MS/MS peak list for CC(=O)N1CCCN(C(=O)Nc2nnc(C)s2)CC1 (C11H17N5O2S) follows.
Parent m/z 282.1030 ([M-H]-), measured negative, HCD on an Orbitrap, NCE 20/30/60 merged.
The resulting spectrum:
• {"mz": 41.9982, "i": 7} = CNO-
• {"mz": 58.0296, "i": 34} = C2H4NO-
• {"mz": 70.0659, "i": 23} = C4H8N-
• {"mz": 83.0247, "i": 2} = C3H3N2O-
• {"mz": 114.0132, "i": 4} = C3H4N3S-
• {"mz": 141.1033, "i": 32} = C7H13N2O-
• {"mz": 209.1046, "i": 14}
• {"mz": 282.1032, "i": 100} = C11H16N5O2S-
